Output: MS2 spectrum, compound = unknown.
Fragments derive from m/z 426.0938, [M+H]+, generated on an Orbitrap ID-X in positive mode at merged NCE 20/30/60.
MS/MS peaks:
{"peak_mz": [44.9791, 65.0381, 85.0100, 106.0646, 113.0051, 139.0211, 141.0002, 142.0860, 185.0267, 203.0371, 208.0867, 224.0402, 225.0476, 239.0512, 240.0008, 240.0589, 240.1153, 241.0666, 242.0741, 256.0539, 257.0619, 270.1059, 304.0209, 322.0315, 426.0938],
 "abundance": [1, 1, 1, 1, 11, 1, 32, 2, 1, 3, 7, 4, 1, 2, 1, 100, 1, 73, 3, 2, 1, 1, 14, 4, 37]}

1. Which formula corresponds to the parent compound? C21H19N3O3S2
2. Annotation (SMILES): O=S(=O)(Nc1cccc(-c2nc3cccnc3s2)c1C)c1ccccc1OCC
